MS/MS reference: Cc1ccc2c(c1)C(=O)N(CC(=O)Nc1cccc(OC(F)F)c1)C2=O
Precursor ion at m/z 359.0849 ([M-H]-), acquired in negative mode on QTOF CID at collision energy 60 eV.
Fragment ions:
- S (> 30 %): 160.041 [C9H6NO2-]
- M (5–30 %): 116.052	146.061 [C9H8NO-]	173.049
- W (≤ 5 %): 91.057	116.049 [C8H6N-]	119.047	134.021	134.025 [C7H4NO2-]	145.052	174.055 [C10H8NO2-]
CCS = 183.9
